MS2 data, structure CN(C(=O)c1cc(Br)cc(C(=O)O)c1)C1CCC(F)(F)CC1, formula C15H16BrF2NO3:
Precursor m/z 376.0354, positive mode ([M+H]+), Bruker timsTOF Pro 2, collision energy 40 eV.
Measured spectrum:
tall (over 30%): 99.061, 226.935, 257.977 | medium (5 to 30%): 79.054, 198.940, 239.965 | short (up to 5%): 77.039, 156.965, 182.945, 200.955, 356.030
